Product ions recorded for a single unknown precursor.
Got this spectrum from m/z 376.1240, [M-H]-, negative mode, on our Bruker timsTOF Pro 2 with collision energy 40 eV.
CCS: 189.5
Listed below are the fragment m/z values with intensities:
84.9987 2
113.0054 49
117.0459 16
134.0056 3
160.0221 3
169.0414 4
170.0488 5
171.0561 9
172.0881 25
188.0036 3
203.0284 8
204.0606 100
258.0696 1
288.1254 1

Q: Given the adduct [M-H]-, what is the neutral mass? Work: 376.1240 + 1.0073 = 377.1313 Da.
99 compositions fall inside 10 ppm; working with C20H19N5OS (+0.7 ppm; RDBE 14).
With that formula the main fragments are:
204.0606 C10H10N3S-, loss of C10H8N2O
203.0284 C10H7N2OS-, loss of C10H11N3
172.0881 C10H10N3-, loss of C10H8N2OS
171.0561 C10H7N2O-, loss of C10H11N3S
117.0459 C7H5N2-, loss of C13H13N3OS
So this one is 2-[(4-benzyl-5-methyl-4H-1,2,4-triazol-3-yl)sulfanyl]-N-(3-cyanophenyl)propanamide, C20H19N5OS, with SMILES Cc1nnc(SC(C)C(=O)Nc2cccc(C#N)c2)n1Cc1ccccc1.
